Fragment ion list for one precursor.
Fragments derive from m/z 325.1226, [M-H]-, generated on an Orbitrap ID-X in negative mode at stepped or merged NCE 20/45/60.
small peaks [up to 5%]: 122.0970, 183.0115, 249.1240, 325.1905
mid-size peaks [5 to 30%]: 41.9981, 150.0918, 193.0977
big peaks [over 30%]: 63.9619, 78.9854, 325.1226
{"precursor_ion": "C15H21N2O4S-", "diagnostic_ions": "41.9981 = cyanate", "formula": "C15H22N2O4S", "groups": "amide; pyridine", "smiles": "c1c(C(=O)NC2(C)CCS(=O)(=O)C2)cc(CC(C)C)[nH]c1=O"}
